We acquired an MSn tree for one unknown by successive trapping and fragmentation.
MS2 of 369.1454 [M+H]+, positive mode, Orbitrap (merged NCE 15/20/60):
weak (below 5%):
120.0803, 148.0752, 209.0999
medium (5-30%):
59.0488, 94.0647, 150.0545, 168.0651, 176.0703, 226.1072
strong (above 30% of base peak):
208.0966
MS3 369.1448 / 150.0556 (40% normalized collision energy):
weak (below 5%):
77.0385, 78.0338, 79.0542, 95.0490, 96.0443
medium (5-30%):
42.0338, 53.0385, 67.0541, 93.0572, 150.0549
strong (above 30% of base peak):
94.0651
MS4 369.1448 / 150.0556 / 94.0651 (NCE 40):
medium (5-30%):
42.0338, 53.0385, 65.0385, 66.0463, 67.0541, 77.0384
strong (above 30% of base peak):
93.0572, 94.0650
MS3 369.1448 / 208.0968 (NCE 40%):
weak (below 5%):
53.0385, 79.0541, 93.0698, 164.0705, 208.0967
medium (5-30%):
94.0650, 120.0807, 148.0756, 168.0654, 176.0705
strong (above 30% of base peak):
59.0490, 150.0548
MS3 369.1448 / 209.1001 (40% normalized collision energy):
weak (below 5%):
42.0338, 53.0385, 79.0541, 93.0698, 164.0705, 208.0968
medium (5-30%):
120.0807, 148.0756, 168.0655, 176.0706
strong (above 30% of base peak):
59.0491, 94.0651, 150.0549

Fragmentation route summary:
C20H21N2O5+, minus C12H13NO3 gives C8H8NO2+, minus C2O2 gives C6H8N+
C20H21N2O5+, minus C9H7NO2 gives C11H14NO3+
Q: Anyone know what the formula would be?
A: C20H20N2O5
Q: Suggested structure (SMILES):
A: c1(C)cc(C)c(C(=O)Nc2ccc3occc(=O)c3c2)c(=O)n1CCOC
Q: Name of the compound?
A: 1-(2-methoxyethyl)-4,6-dimethyl-2-oxo-N-(4-oxo-4H-chromen-6-yl)-1,2-dihydro-3-pyridinecarboxamide
